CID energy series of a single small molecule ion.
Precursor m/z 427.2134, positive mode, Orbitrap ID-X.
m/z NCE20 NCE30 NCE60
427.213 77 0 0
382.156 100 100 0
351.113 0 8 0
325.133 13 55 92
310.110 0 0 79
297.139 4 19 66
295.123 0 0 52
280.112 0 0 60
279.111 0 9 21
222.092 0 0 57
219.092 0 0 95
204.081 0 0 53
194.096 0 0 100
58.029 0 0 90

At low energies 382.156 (C24H20N3O2+) dominates the spectrum; 194.096 (C14H12N+) does so at high energies.
adduct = [M+H]+
fragments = 382.156 C24H20N3O2+, 325.133 C22H17N2O+, 310.110 C21H14N2O+, 297.139 C21H17N2+, 295.123 C21H15N2+, 219.092 C15H11N2+, 204.081 C15H10N+, 194.096 C14H12N+
formula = C26H26N4O2
class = Indolecarboxylic acids and derivatives
smiles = CNC(=O)c1ccc2c(C(=Nc3cccc(CN(C)C)c3)c3ccccc3)c(O)[nH]c2c1
name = MEK inhibitor
